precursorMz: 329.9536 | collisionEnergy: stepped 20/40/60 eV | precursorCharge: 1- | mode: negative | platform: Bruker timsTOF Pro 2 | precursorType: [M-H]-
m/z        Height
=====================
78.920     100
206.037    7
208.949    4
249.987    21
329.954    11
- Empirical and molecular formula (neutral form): C12H11BrClNO3
- Output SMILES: O=C(O)CN(C(=O)c1cc(Cl)cc(Br)c1)C1CC1
